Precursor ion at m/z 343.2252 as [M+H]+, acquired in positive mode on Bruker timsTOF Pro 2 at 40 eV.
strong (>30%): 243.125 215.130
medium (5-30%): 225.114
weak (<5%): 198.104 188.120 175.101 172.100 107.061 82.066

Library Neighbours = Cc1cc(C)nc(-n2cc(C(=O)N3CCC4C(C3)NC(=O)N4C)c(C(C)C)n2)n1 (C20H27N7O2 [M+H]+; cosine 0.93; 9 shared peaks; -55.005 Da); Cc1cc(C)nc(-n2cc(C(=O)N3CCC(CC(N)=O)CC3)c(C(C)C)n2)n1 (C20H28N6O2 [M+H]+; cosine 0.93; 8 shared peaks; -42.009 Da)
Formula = C18H26N6O
Fragments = 243.125 C13H15N4O+; 225.114 C13H13N4+; 215.130 C12H15N4+; 175.101 C9H11N4+; 107.061 C6H7N2+
Smiles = Cc1cc(C)nc(-n2cc(C(=O)N3CCCNCC3)c(C(C)C)n2)n1
